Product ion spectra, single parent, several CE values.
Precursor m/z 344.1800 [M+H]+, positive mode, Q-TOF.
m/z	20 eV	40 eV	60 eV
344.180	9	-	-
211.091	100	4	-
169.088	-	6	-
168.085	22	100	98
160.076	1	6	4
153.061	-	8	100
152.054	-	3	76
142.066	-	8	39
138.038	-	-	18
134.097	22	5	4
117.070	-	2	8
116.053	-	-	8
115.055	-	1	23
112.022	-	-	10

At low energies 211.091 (C10H15N2OS+) dominates the spectrum; 153.061 (C8H11NS+) does so at high energies.
formula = C19H25N3OS
smiles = CC(NC(=O)N1CCc2ccccc2C1)c1nc(C(C)(C)C)cs1
